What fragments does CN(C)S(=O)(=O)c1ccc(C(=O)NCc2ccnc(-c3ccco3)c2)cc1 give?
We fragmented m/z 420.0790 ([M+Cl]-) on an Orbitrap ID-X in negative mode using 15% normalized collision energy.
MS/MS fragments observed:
+++ [above 30% of base peak]: [44.9976; 94.9802; 384.1013 [C19H18N3O4S-]; 420.0786]
